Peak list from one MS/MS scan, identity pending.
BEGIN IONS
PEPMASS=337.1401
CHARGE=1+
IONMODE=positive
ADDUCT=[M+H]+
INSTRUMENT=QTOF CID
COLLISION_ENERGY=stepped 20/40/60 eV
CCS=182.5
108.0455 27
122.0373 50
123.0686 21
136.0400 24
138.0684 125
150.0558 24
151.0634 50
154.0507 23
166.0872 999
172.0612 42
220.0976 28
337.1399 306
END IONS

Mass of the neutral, [M+H]+ basis: 337.1401 - 1.0073 = 336.1328 Da
Neutral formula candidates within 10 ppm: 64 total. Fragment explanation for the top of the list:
C16H20N2O6 +2.0 ppm, 100%
C10H21N6O5P +5.1 ppm, 100%
C14H17FN6O3 -5.3 ppm, 100%
Equal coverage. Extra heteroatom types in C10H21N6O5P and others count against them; C16H20N2O6 stands (+2.0 ppm, RDBE 8).
So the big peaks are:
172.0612 C7H10NO4+, loss of C9H11NO2
166.0872 C9H12NO2+, loss of C7H9NO4
151.0634 C8H9NO2+, loss of C8H12NO4
138.0684 C8H10O2+, loss of C8H11N2O4
122.0373 C7H6O2+, loss of C9H15N2O4
Matched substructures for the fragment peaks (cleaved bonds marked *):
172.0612 *C(=O)CC(*)C(=O)NCCC(=O)O
166.0872 *CN(*)c1cc(OC)cc(OC)c1
151.0634 *N(*)c1cc(OC)cc(OC)c1
138.0684 *c1cc(OC)cc(OC)c1
Answer: C16H20N2O6, COc1cc(OC)cc(N2CC(C(=O)NCCC(=O)O)CC2=O)c1
